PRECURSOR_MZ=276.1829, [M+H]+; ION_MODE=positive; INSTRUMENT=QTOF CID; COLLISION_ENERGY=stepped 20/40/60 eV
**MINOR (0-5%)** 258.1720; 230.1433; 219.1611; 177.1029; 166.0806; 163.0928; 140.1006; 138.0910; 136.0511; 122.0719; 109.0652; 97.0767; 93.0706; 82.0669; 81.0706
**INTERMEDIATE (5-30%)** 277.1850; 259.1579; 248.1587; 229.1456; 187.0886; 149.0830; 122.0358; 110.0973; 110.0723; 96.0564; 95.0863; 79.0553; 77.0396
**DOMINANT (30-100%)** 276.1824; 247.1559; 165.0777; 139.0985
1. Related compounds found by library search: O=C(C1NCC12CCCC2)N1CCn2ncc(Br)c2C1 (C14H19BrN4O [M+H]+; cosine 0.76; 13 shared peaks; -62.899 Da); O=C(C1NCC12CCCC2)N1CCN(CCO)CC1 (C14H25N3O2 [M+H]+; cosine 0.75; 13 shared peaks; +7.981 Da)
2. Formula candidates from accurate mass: C11H22FN5O2 (-0.5 ppm), C14H21N5O (+3.7 ppm), C11H25N5OS (-8.6 ppm); 8 CHNOPSFCl formulas within 10 ppm
3. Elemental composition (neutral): C14H21N5O
4. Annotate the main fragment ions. 247.1559 C13H19N4O+; 165.0777 C7H9N4O+; 139.0985 C6H11N4+
5. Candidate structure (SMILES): N1CC2(CCCC2)C1C(=O)Nc1cc2n(n1)CCNC2
6. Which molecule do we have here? N-{4H,5H,6H,7H-pyrazolo[1,5-a]pyrazin-2-yl}-2-azaspiro[3.4]octane-1-carboxamide
